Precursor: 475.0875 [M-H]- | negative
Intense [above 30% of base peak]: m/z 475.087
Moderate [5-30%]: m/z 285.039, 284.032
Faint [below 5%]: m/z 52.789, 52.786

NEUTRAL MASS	476.0955
FORMULA	C22H20O12
PRECURSOR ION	C22H19O12-
FRAGMENTS	285.039 C15H9O6-; 284.032 C15H8O6-
CLASS	Phenylpropanoids and polyketides > Flavonoids
NP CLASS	Shikimates and Phenylpropanoids; Flavonoids; Flavones
SMILES	COC(=O)C1OC(Oc2cc3oc(-c4ccc(O)cc4)cc(=O)c3c(O)c2O)C(O)C(O)C1O
NAME	Scutellarin methylester
INSTRUMENT	Orbitrap ID-X
COLLISION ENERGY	NCE 20%
